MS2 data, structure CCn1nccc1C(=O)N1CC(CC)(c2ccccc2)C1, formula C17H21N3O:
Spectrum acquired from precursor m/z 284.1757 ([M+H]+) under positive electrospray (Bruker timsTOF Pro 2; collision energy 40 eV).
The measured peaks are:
95.0243:100|91.0546:30|145.1021:15|117.0704:13|130.0783:6|105.0706:5|152.0826:4|162.1287:3|115.0546:3|143.0861:3|124.0510:2
Ion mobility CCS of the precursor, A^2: 174.0
